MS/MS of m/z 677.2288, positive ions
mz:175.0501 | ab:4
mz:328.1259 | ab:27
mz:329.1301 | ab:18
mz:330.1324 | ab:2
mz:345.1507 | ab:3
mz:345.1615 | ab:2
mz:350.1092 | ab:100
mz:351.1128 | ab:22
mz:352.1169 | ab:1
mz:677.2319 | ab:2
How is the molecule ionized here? [2M+Na]+
Neutral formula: C15H16F3N3O2
Write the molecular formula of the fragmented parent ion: C30H32F6N6NaO4+
Main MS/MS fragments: 175.0501 C9H7N2O2+
Best-matching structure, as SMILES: c1cc(C)c(C#N)c(=O)n1CC(=O)N1CCCC(C(F)(F)F)C1
What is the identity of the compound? 4-methyl-2-oxo-1-{2-oxo-2-[3-(trifluoromethyl)piperidin-1-yl]ethyl}-1,2-dihydropyridine-3-carbonitrile
Instrument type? Bruker timsTOF Pro 2
CE: 20 eV
CCS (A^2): 237.2
